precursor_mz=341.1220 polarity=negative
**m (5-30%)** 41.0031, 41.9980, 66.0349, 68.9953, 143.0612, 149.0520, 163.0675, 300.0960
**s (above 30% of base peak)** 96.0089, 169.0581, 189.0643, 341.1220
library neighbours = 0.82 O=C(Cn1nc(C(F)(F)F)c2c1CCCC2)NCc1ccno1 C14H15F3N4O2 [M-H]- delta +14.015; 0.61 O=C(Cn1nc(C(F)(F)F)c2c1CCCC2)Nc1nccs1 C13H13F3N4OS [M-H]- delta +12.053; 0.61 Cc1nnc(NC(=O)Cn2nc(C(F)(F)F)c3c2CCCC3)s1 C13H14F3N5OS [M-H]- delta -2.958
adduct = [M-H]-
formula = C15H17F3N4O2
precursor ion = C15H16F3N4O2-
fragments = 189.0643 C8H8F3N2-, 169.0581 C8H7F2N2-, 68.9953 CF3-
rdbe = 8
groups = amide, pyrazole, trifluoromethyl
smiles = Cc1cc(CNC(=O)Cn2nc(C(F)(F)F)c3c2CCCC3)on1
instrument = Orbitrap ID-X, MSn scans merged into one pseudo-MS2
collision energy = stepped or merged NCE 20/30/40/60
